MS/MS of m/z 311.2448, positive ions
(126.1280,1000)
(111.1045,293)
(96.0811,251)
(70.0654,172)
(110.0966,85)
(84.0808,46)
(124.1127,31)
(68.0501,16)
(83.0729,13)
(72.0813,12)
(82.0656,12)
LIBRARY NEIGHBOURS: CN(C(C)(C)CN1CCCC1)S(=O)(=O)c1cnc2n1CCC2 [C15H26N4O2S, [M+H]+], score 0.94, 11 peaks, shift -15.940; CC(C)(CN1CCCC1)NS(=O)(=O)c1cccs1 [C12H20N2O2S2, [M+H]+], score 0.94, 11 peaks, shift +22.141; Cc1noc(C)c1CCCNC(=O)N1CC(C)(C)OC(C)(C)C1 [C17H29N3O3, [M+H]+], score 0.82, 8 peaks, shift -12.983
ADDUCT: [M+H]+
FORMULA: C16H30N4O2
FRAGMENTS: 126.1280 C8H16N+; 111.1045 C7H13N+; 96.0811 C6H10N+
SMILES: CCNC(=O)N1CCN(C(=O)C(C(C)C)N2CCCC2)CC1
INSTRUMENT: Bruker timsTOF Pro 2
COLLISION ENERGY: 60 eV
CCS: 168.1
